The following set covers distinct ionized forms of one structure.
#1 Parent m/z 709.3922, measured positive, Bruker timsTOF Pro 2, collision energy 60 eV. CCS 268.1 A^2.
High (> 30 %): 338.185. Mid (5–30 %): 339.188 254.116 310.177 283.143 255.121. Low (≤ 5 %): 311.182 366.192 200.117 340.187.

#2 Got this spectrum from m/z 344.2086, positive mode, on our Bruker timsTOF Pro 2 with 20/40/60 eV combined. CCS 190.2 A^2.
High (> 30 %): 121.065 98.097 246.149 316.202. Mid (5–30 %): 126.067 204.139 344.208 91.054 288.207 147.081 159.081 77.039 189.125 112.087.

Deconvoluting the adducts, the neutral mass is 343.2015 from 709.3922 as [2M+Na]+, 343.2013 from 344.2086 as [M+H]+.
1. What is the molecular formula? C18H25N5O2
2. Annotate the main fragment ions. from the [M+H]+ precursor, 246.149 C15H20NO2+, 204.139 C13H18NO+, 121.065 C8H9O+, 98.097 C6H12N+, 91.054 C7H7+
3. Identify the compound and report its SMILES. CCc1nnnn1CC(=O)N1CCCCCC1c1ccc(OC)cc1
